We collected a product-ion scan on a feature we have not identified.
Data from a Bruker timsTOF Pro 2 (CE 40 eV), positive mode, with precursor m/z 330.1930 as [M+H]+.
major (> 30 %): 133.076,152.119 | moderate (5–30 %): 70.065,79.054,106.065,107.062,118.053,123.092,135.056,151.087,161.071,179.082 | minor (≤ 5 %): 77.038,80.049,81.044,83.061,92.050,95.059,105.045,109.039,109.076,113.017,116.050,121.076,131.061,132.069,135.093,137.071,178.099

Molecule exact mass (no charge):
329.1852
Fingerprint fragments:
70.065 = pyrrolinium (proline/pyrrolidine immonium)
Formula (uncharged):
C17H23N5O2
Which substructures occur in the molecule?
amide; pyrrolidine; pyrazole
Inferred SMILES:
c1(C(=O)N2CCC(n3cc(C)cn3)C2)c[nH]nc1C1CCOCC1
